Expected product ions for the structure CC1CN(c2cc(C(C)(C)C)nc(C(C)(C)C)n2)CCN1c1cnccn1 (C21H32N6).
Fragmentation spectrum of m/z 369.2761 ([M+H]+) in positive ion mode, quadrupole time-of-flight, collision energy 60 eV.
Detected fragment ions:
122.0717 32 C6H8N3+
162.1028 64 C9H12N3+
192.1517 23 C11H18N3+
204.1499 35 C12H18N3+
206.1679 32
218.1655 100 C13H20N3+
220.1811 25 C13H22N3+
232.1811 96 C14H22N3+
234.1964 23 C14H24N3+
248.2123 32 C15H26N3+
339.2292 29 C19H27N6+
353.2450 92 C20H29N6+
CCS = 198.4
